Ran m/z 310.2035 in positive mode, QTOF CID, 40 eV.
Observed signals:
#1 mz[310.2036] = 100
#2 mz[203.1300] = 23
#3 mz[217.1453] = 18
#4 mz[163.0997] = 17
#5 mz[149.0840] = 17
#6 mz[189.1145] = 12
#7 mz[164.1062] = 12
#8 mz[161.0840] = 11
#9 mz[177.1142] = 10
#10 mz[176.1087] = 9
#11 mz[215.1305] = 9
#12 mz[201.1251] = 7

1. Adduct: [M+H]+
2. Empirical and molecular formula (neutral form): C18H23N5
3. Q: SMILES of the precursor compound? c1cncc(CC2CCN(c3cc(NC4CC4)ncn3)CC2)c1
4. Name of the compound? N-cyclopropyl-6-{4-[(pyridin-3-yl)methyl]piperidin-1-yl}pyrimidin-4-amine
